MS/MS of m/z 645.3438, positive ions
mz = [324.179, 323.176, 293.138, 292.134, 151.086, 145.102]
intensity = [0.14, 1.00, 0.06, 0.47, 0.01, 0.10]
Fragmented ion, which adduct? [2M+H]+. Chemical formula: C20H22N2O2. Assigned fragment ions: 323.176 C20H23N2O2+; 292.134 C19H18NO2+; 145.102 C11H13+. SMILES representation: CNC(=O)c1cccc(NC(=O)C2(C)CCCc3ccccc32)c1. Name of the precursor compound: 1-methyl-N-[3-(methylcarbamoyl)phenyl]-1,2,3,4-tetrahydronaphthalene-1-carboxamide. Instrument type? Bruker timsTOF Pro 2. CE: 20/40/60 eV combined. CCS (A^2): 250.2.
